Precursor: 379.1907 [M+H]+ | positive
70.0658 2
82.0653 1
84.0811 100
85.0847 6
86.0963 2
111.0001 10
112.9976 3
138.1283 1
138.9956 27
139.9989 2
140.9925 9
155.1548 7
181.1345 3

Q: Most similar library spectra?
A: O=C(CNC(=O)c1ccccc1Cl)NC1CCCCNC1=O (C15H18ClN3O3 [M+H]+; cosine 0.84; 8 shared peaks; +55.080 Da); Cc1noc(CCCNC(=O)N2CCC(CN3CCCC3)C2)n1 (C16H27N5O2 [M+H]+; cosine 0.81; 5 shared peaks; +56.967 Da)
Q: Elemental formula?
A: C19H27ClN4O2
Q: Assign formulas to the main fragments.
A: 155.1548 C9H19N2+; 138.9956 C7H4ClO+; 111.0001 C6H4Cl+; 84.0811 C5H10N+
Q: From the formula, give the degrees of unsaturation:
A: 8
Q: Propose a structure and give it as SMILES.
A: O=C(NCCNC(=O)N1CCC(CN2CCCC2)C1)c1ccc(Cl)cc1
Q: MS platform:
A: Bruker timsTOF Pro 2
Q: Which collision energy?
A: 60 eV
Q: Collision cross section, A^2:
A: 189.0
